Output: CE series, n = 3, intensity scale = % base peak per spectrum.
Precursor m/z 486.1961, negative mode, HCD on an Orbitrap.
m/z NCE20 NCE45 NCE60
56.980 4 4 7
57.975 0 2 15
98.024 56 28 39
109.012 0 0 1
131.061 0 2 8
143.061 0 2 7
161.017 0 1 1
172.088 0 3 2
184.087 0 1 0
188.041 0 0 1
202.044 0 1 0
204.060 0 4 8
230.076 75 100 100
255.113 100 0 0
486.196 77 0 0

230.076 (C12H12N3S-) becomes the base peak at high energy, while 255.113 (C15H15N2O2-) holds that role at low energy.
{"adduct": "[M-H]-", "fragments": "255.113 C15H15N2O2-, 230.076 C12H12N3S-, 98.024 C4H4NO2-", "formula": "C27H29N5O2S", "smiles": "Cc1ccc2[nH]cc(CCNC(=O)CCC(=O)N3CCSc4c3c(C)nn4-c3ccccc3)c2c1"}
